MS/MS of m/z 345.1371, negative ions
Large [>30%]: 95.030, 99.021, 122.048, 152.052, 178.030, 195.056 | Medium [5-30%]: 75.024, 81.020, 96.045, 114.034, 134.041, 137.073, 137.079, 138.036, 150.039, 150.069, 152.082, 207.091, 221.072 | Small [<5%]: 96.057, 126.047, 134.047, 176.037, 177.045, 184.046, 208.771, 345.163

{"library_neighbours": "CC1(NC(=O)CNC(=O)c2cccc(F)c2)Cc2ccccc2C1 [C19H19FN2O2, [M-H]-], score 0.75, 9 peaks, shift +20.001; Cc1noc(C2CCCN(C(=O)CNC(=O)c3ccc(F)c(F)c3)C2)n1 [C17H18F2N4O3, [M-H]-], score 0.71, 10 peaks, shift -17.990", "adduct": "[M-H]-", "candidate_formulas": "C17H19FN4O3 (+0.7 ppm), C20H18N4O2 (+4.0 ppm), C12H28ClN2O5P (+5.6 ppm), C12H25F2N2O5P (-7.3 ppm); 72 CHNOPSFCl formulas within 10 ppm", "formula": "C17H19FN4O3", "smiles": "Cc1noc(C2CCCN(C(=O)CNC(=O)c3cccc(F)c3)C2)n1", "name": "3-fluoro-N-{2-[3-(3-methyl-1,2,4-oxadiazol-5-yl)piperidin-1-yl]-2-oxoethyl}benzamide", "instrument": "Bruker timsTOF Pro 2", "collision_energy": "40 eV", "ccs": "193.5"}
